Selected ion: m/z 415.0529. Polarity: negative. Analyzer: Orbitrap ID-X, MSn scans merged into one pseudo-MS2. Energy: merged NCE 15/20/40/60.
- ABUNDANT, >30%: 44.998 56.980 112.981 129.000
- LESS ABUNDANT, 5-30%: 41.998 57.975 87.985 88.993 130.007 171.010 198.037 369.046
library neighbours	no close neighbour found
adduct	[M+HCOO]-
candidate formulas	C17H9ClF2N6 (+0.5 ppm), C22H8F2N2O2 (-1.9 ppm), C13H19FO7S2 (-2.5 ppm), C17H14N4O2S2 (-3.0 ppm), C17H20ClO3PS (-3.3 ppm); 89 CHNOPSFCl formulas within 5 ppm
formula	C17H14N4O2S2
fragments	130.007 C3H4N3OS-, 112.981 C3HN2OS-, 56.980 C2HS-
name	2-{[5-(10H-phenothiazin-10-ylmethyl)-1,3,4-oxadiazol-2-yl]sulfanyl}acetamide
smiles	NC(=O)CSc1nnc(CN2c3ccccc3Sc3ccccc32)o1
